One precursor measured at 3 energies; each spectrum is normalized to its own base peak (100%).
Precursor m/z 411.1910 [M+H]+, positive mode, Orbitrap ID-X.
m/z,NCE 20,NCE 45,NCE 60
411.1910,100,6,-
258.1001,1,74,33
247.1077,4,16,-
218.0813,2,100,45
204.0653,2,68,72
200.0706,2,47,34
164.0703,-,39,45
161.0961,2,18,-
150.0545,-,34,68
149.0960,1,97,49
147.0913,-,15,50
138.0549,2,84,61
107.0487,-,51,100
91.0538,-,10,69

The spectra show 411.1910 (C23H27N2O5+) as the strongest signal at low energy, with 107.0487 (C7H7O+) taking its place at high energy.
Q: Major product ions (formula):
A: 258.1001 C14H14N2O3+, 247.1077 C13H15N2O3+, 218.0813 C12H12NO3+, 204.0653 C11H10NO3+, 200.0706 C12H10NO2+, 164.0703 C9H10NO2+, 161.0961 C11H13O+, 150.0545 C8H8NO2+
Q: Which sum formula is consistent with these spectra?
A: C23H26N2O5
Q: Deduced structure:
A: c1c(N2CC(CNC(=O)COc3ccc(C(C)C)cc3)CC2=O)ccc2c1OCO2
